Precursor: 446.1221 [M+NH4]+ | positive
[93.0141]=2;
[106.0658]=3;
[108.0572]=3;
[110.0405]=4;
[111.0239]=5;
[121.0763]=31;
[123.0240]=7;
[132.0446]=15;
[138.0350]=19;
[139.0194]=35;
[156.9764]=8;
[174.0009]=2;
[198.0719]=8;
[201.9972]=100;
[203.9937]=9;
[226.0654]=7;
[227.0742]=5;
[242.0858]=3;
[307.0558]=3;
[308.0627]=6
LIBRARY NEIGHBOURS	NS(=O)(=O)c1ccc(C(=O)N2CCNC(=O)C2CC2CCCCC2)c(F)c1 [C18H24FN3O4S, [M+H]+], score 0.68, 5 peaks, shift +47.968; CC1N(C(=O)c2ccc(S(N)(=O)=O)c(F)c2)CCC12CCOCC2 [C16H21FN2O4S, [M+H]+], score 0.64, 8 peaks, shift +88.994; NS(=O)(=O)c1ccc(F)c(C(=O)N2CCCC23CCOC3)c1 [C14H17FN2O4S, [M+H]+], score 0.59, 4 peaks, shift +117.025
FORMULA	C18H21FN2O5S2
PRECURSOR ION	C18H25FN3O5S2+
RDBE	9
SMILES	CC(C)(C)S(=O)(=O)Cc1cccc(NC(=O)c2ccc(S(N)(=O)=O)c(F)c2)c1
INSTRUMENT	Bruker timsTOF Pro 2
COLLISION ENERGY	60 eV
CCS	211.8
